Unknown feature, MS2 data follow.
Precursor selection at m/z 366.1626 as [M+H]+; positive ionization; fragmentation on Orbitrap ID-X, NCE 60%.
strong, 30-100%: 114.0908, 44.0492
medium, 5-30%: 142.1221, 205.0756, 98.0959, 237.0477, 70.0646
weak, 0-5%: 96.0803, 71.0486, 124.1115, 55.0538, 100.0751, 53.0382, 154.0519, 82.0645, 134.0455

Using [M+H]+, the arithmetic 366.1626 - 1.0073 gives 365.1553 Da for M.
Formula: C21H23N3OS, -2.4 ppm, RDBE 12 (one of 34 candidates at 5 ppm).
Identify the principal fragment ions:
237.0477 C14H9N2S+, loss of C7H15NO
205.0756 C14H9N2+, loss of C7H15NOS
142.1221 C8H16NO+, loss of C13H8N2S
114.0908 C6H12NO+, loss of C15H12N2S
98.0959 C6H12N+, loss of C15H12N2OS
96.0803 C6H10N+, loss of C15H14N2OS
71.0486 C4H7O+, loss of C17H17N3S
70.0646 C4H8N+, loss of C17H16N2OS
44.0492 C2H6N+, loss of C19H18N2OS
Structure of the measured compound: periciazine, C21H23N3OS, N1(CCCN2CCC(O)CC2)c2ccccc2Sc2ccc(C#N)cc21.
What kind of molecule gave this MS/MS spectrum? Benzothiazines / Phenothiazines
